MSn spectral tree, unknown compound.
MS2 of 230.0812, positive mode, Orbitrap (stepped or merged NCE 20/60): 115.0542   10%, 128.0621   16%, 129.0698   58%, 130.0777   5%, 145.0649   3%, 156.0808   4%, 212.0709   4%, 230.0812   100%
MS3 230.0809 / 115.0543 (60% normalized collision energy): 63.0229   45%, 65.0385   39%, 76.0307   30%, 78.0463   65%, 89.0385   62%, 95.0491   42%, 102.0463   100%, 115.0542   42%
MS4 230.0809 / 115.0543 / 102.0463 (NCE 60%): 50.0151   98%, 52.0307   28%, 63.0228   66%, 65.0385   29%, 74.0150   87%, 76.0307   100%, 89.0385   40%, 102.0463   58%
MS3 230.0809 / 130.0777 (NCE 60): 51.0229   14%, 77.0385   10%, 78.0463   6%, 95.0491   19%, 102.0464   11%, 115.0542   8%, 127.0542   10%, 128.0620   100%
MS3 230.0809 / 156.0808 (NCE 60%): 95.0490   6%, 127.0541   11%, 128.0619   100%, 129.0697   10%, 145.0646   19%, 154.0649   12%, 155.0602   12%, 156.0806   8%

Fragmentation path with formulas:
C13H12NO3+, minus C2H2O3 gives C11H10N+
{"adduct": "[M+H]+", "formula": "C13H11NO3", "smiles": "c1ccccc1-c1cc(C(=O)O)c(=O)[nH]c1C"}
